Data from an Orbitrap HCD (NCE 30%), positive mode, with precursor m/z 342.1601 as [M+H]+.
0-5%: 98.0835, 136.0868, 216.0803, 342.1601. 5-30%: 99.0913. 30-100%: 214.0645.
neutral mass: 341.1522
precursor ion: C14H24N5O3S+
fragments: 216.0803 C8H14N3O2S+; 214.0645 C8H12N3O2S+; 99.0913 C5H11N2+
formula: C14H23N5O3S
rdbe: 6
groups: amide; tertiary amine; sulfonamide; piperazine; pyrazole
smiles: CN1CCN(C(=O)C2c3cnn(C)c3CCN2S(C)(=O)=O)CC1
